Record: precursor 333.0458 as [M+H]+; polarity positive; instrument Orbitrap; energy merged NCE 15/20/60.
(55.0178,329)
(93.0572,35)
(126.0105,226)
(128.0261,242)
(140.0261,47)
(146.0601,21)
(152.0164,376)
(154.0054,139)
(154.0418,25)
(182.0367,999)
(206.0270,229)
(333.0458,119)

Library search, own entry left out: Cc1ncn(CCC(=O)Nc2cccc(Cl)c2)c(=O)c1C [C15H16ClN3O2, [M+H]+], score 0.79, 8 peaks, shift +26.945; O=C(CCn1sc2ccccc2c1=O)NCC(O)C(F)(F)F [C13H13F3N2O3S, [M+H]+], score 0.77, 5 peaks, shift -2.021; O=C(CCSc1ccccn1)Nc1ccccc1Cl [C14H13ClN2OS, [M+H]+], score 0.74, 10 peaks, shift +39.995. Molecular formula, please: C16H13ClN2O2S. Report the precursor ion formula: C16H14ClN2O2S+. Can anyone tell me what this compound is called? 3-(1,3-benzoxazol-2-ylsulfanyl)-N-(2-chlorophenyl)propanamide. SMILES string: O=C(CCSc1nc2ccccc2o1)Nc1ccccc1Cl.
